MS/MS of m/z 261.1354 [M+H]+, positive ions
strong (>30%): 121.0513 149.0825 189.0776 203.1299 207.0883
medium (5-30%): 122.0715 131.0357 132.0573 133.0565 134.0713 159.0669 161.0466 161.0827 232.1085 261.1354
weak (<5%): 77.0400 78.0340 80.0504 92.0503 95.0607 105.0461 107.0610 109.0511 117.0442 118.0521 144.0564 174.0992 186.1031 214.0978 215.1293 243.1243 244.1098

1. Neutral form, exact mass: 260.1273
2. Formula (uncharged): C13H16N4O2
3. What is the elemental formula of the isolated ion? C13H17N4O2+
4. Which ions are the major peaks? 207.0883 C9H11N4O2+; 203.1299 C11H15N4+; 189.0776 C9H9N4O+; 149.0825 C7H9N4+; 121.0513 C5H5N4+
5. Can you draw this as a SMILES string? N#Cc1c(C2CC2)n[nH]c1NC(=O)COCC1CC1
6. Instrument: Bruker timsTOF Pro 2
7. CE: 20/40/60 eV combined
8. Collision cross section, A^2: 162.3
